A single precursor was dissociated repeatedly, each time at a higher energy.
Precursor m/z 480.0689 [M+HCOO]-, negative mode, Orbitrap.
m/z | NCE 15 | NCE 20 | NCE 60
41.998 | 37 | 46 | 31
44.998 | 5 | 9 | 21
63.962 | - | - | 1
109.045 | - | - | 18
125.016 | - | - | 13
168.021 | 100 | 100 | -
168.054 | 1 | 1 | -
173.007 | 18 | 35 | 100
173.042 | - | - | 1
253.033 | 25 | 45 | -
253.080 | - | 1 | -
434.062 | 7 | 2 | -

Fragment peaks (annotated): 109.045 C7H6F-, 41.998 CNO-. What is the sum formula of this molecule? C21H19ClFNO4S. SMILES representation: Cc1cc(S(=O)(=O)C(CNC(=O)Cc2ccc(Cl)cc2)c2ccco2)ccc1F. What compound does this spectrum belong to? 2-(4-chlorophenyl)-N-[2-(4-fluoro-3-methylbenzenesulfonyl)-2-(furan-2-yl)ethyl]acetamide.
